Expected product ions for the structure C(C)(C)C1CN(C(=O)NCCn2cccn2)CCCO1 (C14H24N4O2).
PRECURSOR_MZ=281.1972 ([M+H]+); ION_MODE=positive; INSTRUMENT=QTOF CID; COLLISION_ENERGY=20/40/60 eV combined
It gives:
{"mzs": [138.0668, 144.1391, 213.1606, 95.0609, 281.1978, 99.0558, 127.0872], "intensities": [100, 70, 51, 17, 9, 7, 7]}
